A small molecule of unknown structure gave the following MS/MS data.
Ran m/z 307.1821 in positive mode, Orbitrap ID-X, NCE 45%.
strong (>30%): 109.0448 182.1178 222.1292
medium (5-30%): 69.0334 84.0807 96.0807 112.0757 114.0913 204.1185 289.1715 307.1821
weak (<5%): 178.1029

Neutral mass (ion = [M+H]+): 307.1821 - 1.0073 = 306.1748 Da.
5 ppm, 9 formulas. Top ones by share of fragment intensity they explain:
C10H23FN8S -0.7 ppm, 35%
C17H23FN2O2 +1.5 ppm, 100%
C14H24F2N2O3 -2.2 ppm, 34%
Annotation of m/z 222.1292 as C13H17FNO+ requires C17H23FN2O2; C10H23FN8S cannot supply it.
Note: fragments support C17H23FN2O2 best. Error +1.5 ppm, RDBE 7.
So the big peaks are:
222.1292 C13H17FNO+, loss of C4H7NO
182.1178 C10H16NO2+, loss of C7H8FN
114.0913 C6H12NO+, loss of C11H12FNO
109.0448 C7H6F+, loss of C10H18N2O2; fluorobenzyl
69.0334 C4H5O+, loss of C13H19FN2O
Each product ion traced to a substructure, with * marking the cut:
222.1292 *C1CN(Cc2cccc(F)c2)CCC1CO
182.1178 *CCC(CO)C(C*)NC(=O)C1CC1
114.0913 *C1CN(*)CCC1CO
109.0448 *Cc1cccc(F)c1
Annotation: O=C(NC1CN(Cc2cccc(F)c2)CCC1CO)C1CC1, C17H23FN2O2
